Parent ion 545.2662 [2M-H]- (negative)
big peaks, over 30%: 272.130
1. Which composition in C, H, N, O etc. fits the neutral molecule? C16H19NO3
2. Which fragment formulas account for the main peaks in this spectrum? 272.130 C16H18NO3-
3. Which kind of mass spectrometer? Bruker timsTOF Pro 2
4. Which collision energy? 20 eV
5. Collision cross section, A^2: 230.0
